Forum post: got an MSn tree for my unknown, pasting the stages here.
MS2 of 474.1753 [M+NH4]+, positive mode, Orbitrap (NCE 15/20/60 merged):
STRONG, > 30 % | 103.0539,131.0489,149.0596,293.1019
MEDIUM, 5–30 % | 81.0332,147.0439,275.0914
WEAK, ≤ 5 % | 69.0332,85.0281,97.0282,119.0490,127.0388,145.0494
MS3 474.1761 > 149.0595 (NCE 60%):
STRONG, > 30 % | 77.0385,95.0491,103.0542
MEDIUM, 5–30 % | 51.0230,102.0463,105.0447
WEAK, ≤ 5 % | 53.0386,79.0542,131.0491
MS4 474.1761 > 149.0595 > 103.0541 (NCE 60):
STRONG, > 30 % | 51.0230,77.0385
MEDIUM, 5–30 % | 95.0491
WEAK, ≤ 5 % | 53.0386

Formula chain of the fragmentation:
C24H28NO9+ -(C15H19NO7)-> C9H9O2+ -(CH2O2)-> C8H7+
Predicted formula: C24H24O9
SMILES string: O=C(C=Cc1ccc(O)cc1)OCC1OC(OC(=O)C=Cc2ccccc2)C(O)C(O)C1O
